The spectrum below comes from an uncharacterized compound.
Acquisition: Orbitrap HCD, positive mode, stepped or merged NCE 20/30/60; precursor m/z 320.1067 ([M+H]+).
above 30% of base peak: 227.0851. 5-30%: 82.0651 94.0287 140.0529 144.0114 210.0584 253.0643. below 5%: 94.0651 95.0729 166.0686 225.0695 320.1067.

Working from [M+H]+: M = 320.1067 - 1.0073 = 319.0994 Da.
Q: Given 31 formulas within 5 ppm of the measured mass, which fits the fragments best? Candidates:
C13H11F2N7O +0.3 ppm, 95%
C15H17N3O3S +1.1 ppm, 100%
C12H18FN3O4S -2.4 ppm, 100%
C9H18N7O2PS +4.4 ppm, 88%
Candidate C15H17N3O3S preferred (+1.1 ppm, RDBE 9); candidates such as C12H18FN3O4S achieve the same coverage only with more heteroatom kinds.
Fragment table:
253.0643 C11H13N2O3S+, loss of C4H5N
227.0851 C10H15N2O2S+, loss of C5H3NO
210.0584 C10H12NO2S+, loss of C5H6N2O
144.0114 C5H6NO2S+, loss of C10H12N2O
140.0529 C7H10NS+, loss of C8H8N2O3
94.0287 C5H4NO+, loss of C10H14N2O2S
82.0651 C5H8N+, loss of C10H10N2O3S
Matched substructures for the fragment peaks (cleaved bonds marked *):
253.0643 *C(=O)N1CCC(c2nc(C)c(C(=O)O)s2)CC1
227.0851 *N1CCC(c2nc(C)c(C(=O)O)s2)CC1
210.0584 *CCC(CC*)c1nc(C)c(C(=O)O)s1
144.0114 *c1nc(C)c(C(=O)O)s1
Spectrum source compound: C1CC(c2nc(C)c(C(=O)O)s2)CCN1C(=O)c1ccc[nH]1, C15H17N3O3S.
